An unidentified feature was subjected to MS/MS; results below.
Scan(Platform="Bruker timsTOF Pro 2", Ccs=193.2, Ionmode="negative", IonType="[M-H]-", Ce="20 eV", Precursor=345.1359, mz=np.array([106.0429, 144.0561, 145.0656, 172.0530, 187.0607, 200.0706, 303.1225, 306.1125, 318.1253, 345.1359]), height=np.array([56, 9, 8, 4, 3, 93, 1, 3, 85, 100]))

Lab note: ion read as [M-H]-, so M = 345.1359 + 1.0073 = 346.1432 Da.
Taking C20H18N4O2 from the 72 candidates at 10 ppm (+0.6 ppm error, RDBE 14).
Going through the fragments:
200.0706 C12H10NO2-, loss of C8H7N3
172.0530 C9H6N3O-, loss of C11H11NO
145.0656 C10H9O-, loss of C10H8N4O
144.0561 C8H6N3-, loss of C12H11NO2
Interpreted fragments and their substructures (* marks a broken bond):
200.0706 *C(=O)NCCc1ccc(OCC#C)cc1
172.0530 *C(=O)c1cccc(-n2cncn2)c1
145.0656 *Cc1ccc(OCC#C)cc1
144.0561 *c1cccc(-n2cncn2)c1
Everything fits C#CCOc1ccc(CCNC(=O)c2cccc(-n3cncn3)c2)cc1, a C20H18N4O2 molecule.
